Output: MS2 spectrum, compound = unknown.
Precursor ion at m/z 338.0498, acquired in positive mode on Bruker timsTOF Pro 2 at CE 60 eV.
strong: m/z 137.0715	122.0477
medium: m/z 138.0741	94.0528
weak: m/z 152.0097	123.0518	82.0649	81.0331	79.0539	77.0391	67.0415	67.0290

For [M+H]+ the neutral molecule weighs 338.0498 - 1.0073 = 337.0425.
The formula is C14H16BrN3O2 (-0.2 ppm, RDBE 8).
Main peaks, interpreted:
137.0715 C7H9N2O+, loss of C7H8BrNO
122.0477 C6H6N2O+, loss of C8H11BrNO
94.0528 C5H6N2+, loss of C9H11BrNO2
Fragment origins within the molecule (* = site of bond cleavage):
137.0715 *C(=O)c1cc(C(C)C)[nH]n1
ID: COc1ccc(Br)c(NC(=O)c2cc(C(C)C)[nH]n2)c1  FORMULA: C14H16BrN3O2
